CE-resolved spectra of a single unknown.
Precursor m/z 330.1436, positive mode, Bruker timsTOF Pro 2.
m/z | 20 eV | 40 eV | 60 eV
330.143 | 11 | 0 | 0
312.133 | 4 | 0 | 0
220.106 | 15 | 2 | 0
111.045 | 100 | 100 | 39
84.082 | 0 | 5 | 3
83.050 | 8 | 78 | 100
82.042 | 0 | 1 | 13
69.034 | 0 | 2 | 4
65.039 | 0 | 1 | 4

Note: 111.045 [C6H7O2+] is the top peak at low CE, replaced by 83.050 [C5H7O+] once the energy is high.
Name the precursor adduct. [M+H]+
Peak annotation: 220.106 C9H13F3N3+; 111.045 C6H7O2+; 83.050 C5H7O+
Formula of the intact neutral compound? C15H18F3N3O2
Write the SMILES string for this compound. OCc1ccc(CN2CCC(n3ccc(C(F)(F)F)n3)CC2)o1
Substance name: [5-({4-[3-(trifluoromethyl)-1H-pyrazol-1-yl]piperidin-1-yl}methyl)furan-2-yl]methanol
